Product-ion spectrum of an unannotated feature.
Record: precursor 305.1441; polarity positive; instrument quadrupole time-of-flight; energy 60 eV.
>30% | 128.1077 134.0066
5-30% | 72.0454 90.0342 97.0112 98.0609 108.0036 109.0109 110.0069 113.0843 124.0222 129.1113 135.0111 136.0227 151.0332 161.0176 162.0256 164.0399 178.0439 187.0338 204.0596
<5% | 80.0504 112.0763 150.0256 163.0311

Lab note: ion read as [M+H]+, so M = 305.1441 - 1.0073 = 304.1368 Da.
33 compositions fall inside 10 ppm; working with C15H20N4OS (+3.4 ppm; RDBE 8).
Can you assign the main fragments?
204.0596 C10H10N3S+, loss of C5H11NO
187.0338 C10H7N2S+, loss of C5H14N2O
178.0439 C8H8N3S+, loss of C7H13NO
162.0256 C8H6N2S+, loss of C7H15N2O
161.0176 C8H5N2S+, loss of C7H16N2O
128.1077 C7H14NO+, loss of C8H7N3S
112.0763 C6H10NO+, loss of C9H11N3S
98.0609 C5H8NO+, loss of C10H13N3S
72.0454 C3H6NO+, loss of C12H15N3S
All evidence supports C15H20N4OS with the connectivity c1(-c2cncc(NCCNC(=O)C(C)(C)C)n2)cccs1.
